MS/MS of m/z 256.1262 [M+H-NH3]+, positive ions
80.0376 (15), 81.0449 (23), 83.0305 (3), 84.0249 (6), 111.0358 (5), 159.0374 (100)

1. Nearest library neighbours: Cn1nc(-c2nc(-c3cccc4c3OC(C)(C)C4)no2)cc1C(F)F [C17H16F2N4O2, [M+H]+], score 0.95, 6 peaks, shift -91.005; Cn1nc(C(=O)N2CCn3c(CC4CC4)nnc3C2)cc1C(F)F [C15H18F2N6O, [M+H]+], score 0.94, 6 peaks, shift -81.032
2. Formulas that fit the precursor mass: C12H18F2N4O (+2.2 ppm), C14H24O3S (+3.1 ppm), C10H23F2N2O2P (-3.9 ppm), C15H17FN4 (+6.4 ppm); 10 CHNOPSFCl formulas within 10 ppm
3. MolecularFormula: C12H18F2N4O
4. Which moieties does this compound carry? amide; primary amine; pyrazole
5. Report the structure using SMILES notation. Cn1nc(C(=O)NC(C)(CN)C2CC2)cc1C(F)F
6. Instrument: Bruker timsTOF Pro 2
7. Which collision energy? 60 eV
8. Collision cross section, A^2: 165.4
